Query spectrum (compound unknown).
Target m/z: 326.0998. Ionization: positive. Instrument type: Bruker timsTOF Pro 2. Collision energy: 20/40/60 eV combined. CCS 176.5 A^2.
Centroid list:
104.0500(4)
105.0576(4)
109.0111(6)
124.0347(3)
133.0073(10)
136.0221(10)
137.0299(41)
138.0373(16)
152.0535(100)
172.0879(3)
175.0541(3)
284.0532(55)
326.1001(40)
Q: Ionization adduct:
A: [M+H]+
Q: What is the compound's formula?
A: C14H19N3O2S2
Q: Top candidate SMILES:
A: c1cc(N(C)S(=O)(=O)c2cnn(C(C)C)c2)ccc1SC
Q: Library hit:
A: N-methyl-N-[4-(methylsulfanyl)phenyl]-1-(propan-2-yl)-1H-pyrazole-4-sulfonamide
